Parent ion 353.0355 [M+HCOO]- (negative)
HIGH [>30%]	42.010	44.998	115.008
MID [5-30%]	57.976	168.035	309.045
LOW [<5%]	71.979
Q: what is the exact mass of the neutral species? 308.0375
What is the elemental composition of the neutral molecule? C8H8N10S2
Identify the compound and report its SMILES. Cn1nnnc1Sc1ccc(Sc2nnnn2C)nn1
Name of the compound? 3,6-bis[(1-methyl-1H-tetraazol-5-yl)sulfanyl]pyridazine
Instrument: Orbitrap ID-X, MSn scans merged into one pseudo-MS2
Which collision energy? NCE 15/20/40/60 merged
